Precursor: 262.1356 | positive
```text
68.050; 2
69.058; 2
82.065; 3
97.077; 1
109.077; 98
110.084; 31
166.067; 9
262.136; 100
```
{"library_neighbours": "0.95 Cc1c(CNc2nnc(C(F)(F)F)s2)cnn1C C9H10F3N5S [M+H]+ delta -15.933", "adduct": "[M+H]+", "neutral_mass": "261.1277", "candidate_formulas": "C14H16FN3O (+2.2 ppm), C14H19N3S (-6.3 ppm), C17H15N3 (+6.6 ppm); 12 CHNOPSFCl formulas within 10 ppm", "formula": "C14H16FN3O", "fragments": "166.067 C9H9FNO+, 110.084 C6H10N2+, 109.077 C6H9N2+", "smiles": "Cc1nn(C)cc1CN1CCOc2cc(F)ccc21", "instrument": "Bruker timsTOF Pro 2", "collision_energy": "20 eV", "ccs": "161.9"}
